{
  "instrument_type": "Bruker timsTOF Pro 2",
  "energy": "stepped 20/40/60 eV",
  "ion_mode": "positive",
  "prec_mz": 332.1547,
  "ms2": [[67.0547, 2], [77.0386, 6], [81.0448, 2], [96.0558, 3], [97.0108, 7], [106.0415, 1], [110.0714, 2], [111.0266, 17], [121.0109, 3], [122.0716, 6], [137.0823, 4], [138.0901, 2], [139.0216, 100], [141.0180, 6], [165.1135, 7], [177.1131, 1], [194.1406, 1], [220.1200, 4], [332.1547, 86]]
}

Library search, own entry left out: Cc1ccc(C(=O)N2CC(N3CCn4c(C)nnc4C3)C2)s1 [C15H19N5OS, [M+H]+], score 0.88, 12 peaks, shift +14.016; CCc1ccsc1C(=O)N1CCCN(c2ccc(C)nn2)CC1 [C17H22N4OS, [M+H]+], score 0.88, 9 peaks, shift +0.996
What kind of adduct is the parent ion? [M+H]+
Neutral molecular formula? C16H21N5OS
Notes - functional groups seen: amide; tertiary amine; thiophene
Suggested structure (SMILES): CCc1ccsc1C(=O)N1CC(N2CCn3c(C)nnc3C2)C1
